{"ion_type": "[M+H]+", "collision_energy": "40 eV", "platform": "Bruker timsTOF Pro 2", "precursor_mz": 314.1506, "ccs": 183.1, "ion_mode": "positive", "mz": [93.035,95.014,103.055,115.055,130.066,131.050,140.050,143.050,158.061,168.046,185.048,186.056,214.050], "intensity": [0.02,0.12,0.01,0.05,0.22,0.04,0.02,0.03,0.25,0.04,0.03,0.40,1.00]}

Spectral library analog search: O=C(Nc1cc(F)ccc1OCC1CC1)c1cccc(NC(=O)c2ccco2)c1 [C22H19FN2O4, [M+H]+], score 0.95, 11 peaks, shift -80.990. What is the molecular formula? C17H19N3O3. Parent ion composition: C17H20N3O3+. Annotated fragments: 214.050 C12H8NO3+; 186.056 C11H8NO2+; 168.046 C11H6NO+; 158.061 C10H8NO+; 131.050 C9H7O+; 130.066 C9H8N+; 95.014 C5H3O2+. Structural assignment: CN(C(=O)c1cccc(NC(=O)c2ccco2)c1)C1CCNC1. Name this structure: N-{3-[methyl(pyrrolidin-3-yl)carbamoyl]phenyl}furan-2-carboxamide.
